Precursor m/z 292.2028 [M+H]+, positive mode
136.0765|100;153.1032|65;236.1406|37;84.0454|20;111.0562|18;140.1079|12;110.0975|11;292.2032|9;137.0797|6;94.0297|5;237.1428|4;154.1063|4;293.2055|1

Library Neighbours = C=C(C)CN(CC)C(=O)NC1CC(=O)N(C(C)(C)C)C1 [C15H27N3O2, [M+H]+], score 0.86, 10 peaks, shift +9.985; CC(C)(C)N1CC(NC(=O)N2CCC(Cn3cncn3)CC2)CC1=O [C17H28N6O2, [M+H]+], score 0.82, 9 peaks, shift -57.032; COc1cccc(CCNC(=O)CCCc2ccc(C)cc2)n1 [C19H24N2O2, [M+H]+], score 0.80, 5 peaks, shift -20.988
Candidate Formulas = C9H25N9S (+0.6 ppm), C13H26FN3O3 (-1.0 ppm), C16H25N3O2 (+2.9 ppm), C11H26ClN7 (+5.8 ppm); 9 CHNOPSFCl formulas within 10 ppm
Formula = C16H25N3O2
Precursor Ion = C16H26N3O2+
Fragments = 236.1406 C12H18N3O2+, 153.1032 C8H13N2O+, 140.1079 C8H14NO+, 136.0765 C8H10NO+, 111.0562 C5H7N2O+, 110.0975 C7H12N+, 94.0297 C5H4NO+, 84.0454 C4H6NO+
Smiles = CC(C)n1cccc1C(=O)NC1CC(=O)N(C(C)(C)C)C1
Instrument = Bruker timsTOF Pro 2
Collision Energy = 20 eV
Ccs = 172.8
